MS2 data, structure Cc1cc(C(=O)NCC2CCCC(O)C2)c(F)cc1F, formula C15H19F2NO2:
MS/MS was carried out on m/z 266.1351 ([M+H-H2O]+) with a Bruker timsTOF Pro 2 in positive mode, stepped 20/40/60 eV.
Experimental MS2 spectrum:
+++ (over 30%): [155.031 [C8H5F2O+]]
++ (5 to 30%): [95.086 [C7H11+],101.020,127.036 [C7H5F2+],172.057 [C8H8F2NO+],184.058 [C9H8F2NO+],266.135 [C15H18F2NO+]]
+ (up to 5%): [67.054 [C5H7+],107.029 [C7H4F+]]
Ion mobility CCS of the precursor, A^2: 158.2
